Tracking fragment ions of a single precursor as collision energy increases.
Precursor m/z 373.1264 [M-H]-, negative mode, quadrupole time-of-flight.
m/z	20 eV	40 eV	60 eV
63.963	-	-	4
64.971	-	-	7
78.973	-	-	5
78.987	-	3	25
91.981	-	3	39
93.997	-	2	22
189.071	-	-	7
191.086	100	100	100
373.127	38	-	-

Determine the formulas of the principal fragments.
191.086 C7H15N2O2S-, 93.997 CH4NO2S-, 91.981 CH2NO2S-, 78.987 CH3O2S-
What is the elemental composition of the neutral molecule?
C16H26N2O4S2
Identify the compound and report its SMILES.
CCc1ccc(CS(=O)(=O)N2CCCCC2CNS(C)(=O)=O)cc1
